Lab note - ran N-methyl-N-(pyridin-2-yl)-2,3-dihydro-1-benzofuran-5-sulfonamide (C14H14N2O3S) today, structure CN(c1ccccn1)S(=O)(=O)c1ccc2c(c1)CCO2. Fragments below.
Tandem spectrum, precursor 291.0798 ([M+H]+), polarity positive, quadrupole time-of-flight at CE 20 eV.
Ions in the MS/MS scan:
107.0609 | 6 [C6H7N2+]; 108.0686 | 9 [C6H8N2+]; 119.0497 | 9 [C8H7O+]; 135.0445 | 7; 183.0115 | 100 [C8H7O3S+]; 291.0809 | 91 [C14H15N2O3S+]
Ion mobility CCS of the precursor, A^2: 161.7
